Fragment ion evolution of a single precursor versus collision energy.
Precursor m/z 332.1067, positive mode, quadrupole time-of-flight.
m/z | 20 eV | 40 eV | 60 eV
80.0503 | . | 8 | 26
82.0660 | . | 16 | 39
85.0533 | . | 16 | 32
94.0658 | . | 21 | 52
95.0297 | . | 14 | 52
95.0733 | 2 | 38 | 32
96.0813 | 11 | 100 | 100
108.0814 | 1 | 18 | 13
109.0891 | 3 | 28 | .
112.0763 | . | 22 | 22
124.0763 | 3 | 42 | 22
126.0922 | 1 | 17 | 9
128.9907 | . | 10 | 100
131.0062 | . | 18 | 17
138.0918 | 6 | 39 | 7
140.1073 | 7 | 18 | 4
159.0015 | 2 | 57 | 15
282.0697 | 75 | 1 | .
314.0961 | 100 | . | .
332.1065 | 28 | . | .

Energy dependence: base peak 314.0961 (C15H18ClFNO3+) at low CE -> 96.0813 (C6H10N+) at high CE.
adduct	[M+H]+
fragments	314.0961 C15H18ClFNO3+; 282.0697 C14H14ClFNO2+; 159.0015 C7H5ClFO+; 140.1073 C8H14NO+; 138.0918 C8H12NO+; 131.0062 C6H5ClF+; 128.9907 C6H3ClF+; 126.0922 C7H12NO+
formula	C15H19ClFNO4
smiles	O(CC(=O)N1CCC(O)(COC)CC1)c1ccc(F)cc1Cl
